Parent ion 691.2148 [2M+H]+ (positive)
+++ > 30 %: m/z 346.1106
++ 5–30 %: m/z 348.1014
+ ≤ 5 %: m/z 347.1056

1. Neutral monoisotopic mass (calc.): 345.1035
2. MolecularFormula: C18H19NO4S
3. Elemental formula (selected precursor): C36H39N2O8S2+
4. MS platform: Bruker timsTOF Pro 2
5. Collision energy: 20 eV
